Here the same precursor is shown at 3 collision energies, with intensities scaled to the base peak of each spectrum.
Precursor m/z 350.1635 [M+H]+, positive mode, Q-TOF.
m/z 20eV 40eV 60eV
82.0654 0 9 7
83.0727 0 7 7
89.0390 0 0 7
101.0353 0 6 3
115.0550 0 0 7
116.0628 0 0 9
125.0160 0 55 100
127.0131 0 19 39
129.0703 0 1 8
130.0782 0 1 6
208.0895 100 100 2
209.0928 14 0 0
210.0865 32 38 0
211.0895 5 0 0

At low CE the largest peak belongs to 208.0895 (C12H15ClN+); by high CE, 125.0160 (C7H6Cl+) is largest.
formula	C18H24ClN3O2
smiles	CC(C)OCc1noc(CN2CCCCC2c2ccc(Cl)cc2)n1
